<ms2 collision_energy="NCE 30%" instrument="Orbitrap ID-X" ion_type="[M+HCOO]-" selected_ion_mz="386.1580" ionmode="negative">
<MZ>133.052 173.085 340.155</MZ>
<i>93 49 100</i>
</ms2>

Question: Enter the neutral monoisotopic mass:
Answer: 341.1600
Question: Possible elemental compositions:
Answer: C16H19N7O2 (-0.7 ppm), C14H29FNO3PS (+2.4 ppm), C13H25F2N3O3S (+3.9 ppm), C21H24FNS (-4.5 ppm), C15H23F4NO3 (-4.7 ppm); 22 CHNOPSFCl formulas within 5 ppm
Question: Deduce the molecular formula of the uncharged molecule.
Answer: C16H19N7O2
Question: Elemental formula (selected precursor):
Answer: C17H20N7O4-
Question: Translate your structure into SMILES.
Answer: Cn1c(N2CCC(Nc3ncnn4cccc34)C2)cc(=O)n(C)c1=O
